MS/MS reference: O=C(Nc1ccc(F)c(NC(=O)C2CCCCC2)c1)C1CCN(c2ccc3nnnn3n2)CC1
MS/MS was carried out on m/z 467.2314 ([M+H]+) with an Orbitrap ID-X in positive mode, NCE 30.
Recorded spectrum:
83.0851|18
112.0753|18
120.0804|99
147.0914|100
148.0754|16
175.0864|21
236.1197|15
237.1401|33
